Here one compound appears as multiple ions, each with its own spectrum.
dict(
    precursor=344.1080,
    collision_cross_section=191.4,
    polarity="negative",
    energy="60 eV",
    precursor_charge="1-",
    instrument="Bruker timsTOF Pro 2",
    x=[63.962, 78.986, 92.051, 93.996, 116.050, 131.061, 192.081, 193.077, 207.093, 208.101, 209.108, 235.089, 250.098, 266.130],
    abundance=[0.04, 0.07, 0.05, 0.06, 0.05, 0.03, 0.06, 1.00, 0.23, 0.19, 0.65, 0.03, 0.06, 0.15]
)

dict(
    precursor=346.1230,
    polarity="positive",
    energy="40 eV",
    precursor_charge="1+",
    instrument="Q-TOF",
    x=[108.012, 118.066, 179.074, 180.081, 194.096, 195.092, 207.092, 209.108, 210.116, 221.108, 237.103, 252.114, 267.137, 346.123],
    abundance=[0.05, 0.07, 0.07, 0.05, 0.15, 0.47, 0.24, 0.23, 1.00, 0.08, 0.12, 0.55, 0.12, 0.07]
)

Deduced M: 345.1153 from 344.1080 as [M-H]-, 345.1157 from 346.1230 as [M+H]+.
Formula: C17H19N3O3S
Fragments: from the [M+H]+ precursor, 252.114 C15H14N3O+, 237.103 C15H13N2O+, 209.108 C14H13N2+, 207.092 C14H11N2+, 195.092 C13H11N2+
Smiles: CS(=O)(=O)NCC(=O)Nc1ccc(N2CCc3ccccc32)cc1
